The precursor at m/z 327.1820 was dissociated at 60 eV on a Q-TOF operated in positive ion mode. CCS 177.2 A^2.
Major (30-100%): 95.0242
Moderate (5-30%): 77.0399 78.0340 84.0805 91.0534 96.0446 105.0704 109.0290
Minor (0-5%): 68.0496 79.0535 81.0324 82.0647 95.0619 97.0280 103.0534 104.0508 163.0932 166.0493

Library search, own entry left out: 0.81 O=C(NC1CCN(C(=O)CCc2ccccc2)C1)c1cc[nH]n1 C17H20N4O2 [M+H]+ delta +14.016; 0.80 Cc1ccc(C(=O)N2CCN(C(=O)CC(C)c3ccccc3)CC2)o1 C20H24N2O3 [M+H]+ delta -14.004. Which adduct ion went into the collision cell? [M+H]+. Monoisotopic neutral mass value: 326.1743. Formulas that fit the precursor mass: C18H22N4O2 (+1.4 ppm), C14H27FO7 (+2.0 ppm), C17H26O6 (+5.5 ppm), C15H28F2O3S (+6.1 ppm); 34 CHNOPSFCl formulas within 10 ppm. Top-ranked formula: C18H22N4O2. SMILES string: C1CN(C(=O)c2cc[nH]n2)CCC1NC(=O)CCc1ccccc1.
